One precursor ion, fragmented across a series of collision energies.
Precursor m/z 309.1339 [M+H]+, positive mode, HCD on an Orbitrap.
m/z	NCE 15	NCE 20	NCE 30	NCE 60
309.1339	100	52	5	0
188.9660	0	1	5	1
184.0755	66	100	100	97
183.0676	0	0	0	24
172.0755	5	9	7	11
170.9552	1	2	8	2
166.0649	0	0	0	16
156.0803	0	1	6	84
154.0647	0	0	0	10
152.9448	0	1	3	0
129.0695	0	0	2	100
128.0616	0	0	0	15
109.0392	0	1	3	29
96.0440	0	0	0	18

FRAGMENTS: 184.0755 C12H10NO+, 172.0755 C11H10NO+, 166.0649 C12H8N+, 156.0803 C11H10N+, 154.0647 C11H8N+, 109.0392 C5H5N2O+, 96.0440 C5H6NO+
FORMULA: C17H16N4O2
SMILES: Cn1nccc1C(=O)NCc1cccnc1Oc1ccccc1
NAME: 1-METHYL-N-[(2-PHENOXYPYRIDIN-3-YL)METHYL]-1H-PYRAZOLE-5-CARBOXAMIDE
